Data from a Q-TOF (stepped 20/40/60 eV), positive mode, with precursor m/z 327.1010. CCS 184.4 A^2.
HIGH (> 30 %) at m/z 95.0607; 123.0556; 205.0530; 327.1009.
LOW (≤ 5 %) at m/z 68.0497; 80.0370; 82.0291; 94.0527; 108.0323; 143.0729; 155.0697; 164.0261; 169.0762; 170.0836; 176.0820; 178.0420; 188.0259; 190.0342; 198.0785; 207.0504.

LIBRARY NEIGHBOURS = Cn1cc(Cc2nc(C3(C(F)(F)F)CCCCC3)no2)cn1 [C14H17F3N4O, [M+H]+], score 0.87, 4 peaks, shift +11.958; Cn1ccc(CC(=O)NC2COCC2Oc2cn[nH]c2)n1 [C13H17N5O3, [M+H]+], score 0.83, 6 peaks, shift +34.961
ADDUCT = [M+H]+
FORMULA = C17H15ClN4O
SMILES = Cc1cc(C(=O)N2CCn3c(cc4cc(Cl)ccc43)C2)cnn1
